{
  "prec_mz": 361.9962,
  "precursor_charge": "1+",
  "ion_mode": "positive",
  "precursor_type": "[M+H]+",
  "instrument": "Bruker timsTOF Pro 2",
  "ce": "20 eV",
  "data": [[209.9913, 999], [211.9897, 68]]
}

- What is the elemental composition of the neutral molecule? C15H12BrN3OS
- Annotated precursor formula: C15H13BrN3OS+
- Top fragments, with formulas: 209.9913 C9H9BrN+
- Single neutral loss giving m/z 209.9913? C6H4N2OS
- Candidate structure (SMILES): c12cc(Br)ccc1CCN2Cc1nnc(-c2cccs2)o1
